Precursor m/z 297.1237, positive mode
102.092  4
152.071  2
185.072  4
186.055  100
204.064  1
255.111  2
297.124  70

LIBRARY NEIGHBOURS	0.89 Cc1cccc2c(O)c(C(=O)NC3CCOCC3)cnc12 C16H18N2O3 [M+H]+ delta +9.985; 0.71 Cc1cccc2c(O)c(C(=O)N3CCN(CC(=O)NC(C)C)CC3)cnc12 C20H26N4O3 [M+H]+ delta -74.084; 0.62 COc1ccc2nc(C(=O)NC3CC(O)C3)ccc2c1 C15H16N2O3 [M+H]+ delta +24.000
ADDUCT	[M+H-NH3]+
NEUTRAL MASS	313.1426
FORMULA	C17H19N3O3
FRAGMENTS	186.055 C11H8NO2+; 185.072 C11H9N2O+; 102.092 C5H12NO+
SMILES	Cc1oc(-c2ccccc2)nc1C(=O)NC1CCC(C(N)=O)C1
INSTRUMENT	Bruker timsTOF Pro 2
COLLISION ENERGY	20 eV
CCS	165.9
